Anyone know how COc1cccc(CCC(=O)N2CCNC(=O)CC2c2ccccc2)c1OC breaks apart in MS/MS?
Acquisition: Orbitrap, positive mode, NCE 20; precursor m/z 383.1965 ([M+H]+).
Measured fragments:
86.0599	59
87.0551	29
131.0492	148
151.0754	202
165.0912	73
173.1076	205
174.0915	326
191.1181	999
193.0862	273
235.1445	754
236.1287	69
253.1550	84
279.1348	85
365.1864	40
383.1974	68
